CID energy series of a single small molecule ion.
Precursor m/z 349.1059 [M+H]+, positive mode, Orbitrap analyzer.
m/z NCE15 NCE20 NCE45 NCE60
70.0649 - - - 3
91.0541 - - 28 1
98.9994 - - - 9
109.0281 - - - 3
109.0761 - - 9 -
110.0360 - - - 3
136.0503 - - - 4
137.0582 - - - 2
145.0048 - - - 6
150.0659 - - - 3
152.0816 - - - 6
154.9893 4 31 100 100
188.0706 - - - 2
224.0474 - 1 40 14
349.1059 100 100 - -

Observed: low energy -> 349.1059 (C16H18ClN4O3+) base peak; high energy -> 154.9893 (C7H4ClO2+) base peak.
{"fragments": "224.0474 C11H11ClNO2+; 154.9893 C7H4ClO2+", "formula": "C16H17ClN4O3", "smiles": "COc1cc(N2CCN(C(=O)c3cc(O)ccc3Cl)CC2)ncn1"}
